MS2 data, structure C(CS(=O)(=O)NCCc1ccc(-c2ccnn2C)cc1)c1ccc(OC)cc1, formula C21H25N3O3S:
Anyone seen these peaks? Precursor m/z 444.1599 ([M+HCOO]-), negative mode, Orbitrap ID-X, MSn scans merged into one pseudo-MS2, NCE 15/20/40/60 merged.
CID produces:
{61.9702, 3}(NOS-) {63.9621, 15}(O2S-) {64.9699, 30}(HO2S-) {156.0687, 93} {171.0919, 100} {198.1026, 4} {264.0795, 53} {398.1520, 11}
